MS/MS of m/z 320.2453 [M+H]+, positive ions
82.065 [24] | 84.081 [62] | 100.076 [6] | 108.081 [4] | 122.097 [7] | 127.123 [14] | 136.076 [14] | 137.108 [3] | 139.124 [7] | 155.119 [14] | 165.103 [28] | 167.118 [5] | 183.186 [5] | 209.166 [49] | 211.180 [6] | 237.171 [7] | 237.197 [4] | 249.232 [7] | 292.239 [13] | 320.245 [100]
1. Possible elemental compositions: C14H30FN5O2 (-1.0 ppm), C17H29N5O (+2.5 ppm), C15H34N3O2P (-2.6 ppm), C16H34ClN3O (-3.2 ppm); 7 CHNOPSFCl formulas within 10 ppm
2. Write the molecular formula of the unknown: C17H29N5O
3. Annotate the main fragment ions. 237.171 C12H21N4O+, 136.076 C8H10NO+, 122.097 C8H12N+, 108.081 C7H10N+, 100.076 C5H10NO+, 84.081 C5H10N+, 82.065 C5H8N+
4. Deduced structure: C1(C)CCCC(CNC(=O)c2nnn(C3CCNCC3)c2C)C1
5. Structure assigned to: 5-methyl-N-[(3-methylcyclohexyl)methyl]-1-(piperidin-4-yl)-1H-1,2,3-triazole-4-carboxamide
6. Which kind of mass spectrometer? Bruker timsTOF Pro 2
7. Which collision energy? 20 eV
8. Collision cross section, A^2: 196.9
